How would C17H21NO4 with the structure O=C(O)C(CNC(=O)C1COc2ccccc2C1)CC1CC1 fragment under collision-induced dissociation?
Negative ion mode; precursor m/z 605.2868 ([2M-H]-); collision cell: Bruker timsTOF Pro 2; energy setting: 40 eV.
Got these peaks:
m=133.0652 i=3 C9H9O-; m=142.0868 i=9 C7H12NO2-; m=176.0715 i=15 C10H10NO2-; m=302.1398 i=100 C17H20NO4-
CCS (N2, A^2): 241.7
